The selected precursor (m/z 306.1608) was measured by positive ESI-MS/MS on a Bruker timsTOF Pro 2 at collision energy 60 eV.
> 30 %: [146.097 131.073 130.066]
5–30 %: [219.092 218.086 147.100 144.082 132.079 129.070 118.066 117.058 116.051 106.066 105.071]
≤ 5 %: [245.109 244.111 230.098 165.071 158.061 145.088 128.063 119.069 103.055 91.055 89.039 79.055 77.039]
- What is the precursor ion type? [M+H]+
- Candidate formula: C19H19N3O
- What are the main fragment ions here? 146.097 C10H12N+, 144.082 C10H10N+, 131.073 C9H9N+, 130.066 C9H8N+, 118.066 C8H8N+
- Deduced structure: CC1CC(C(N)=O)c2ccccc2N1Cc1ccccc1C#N
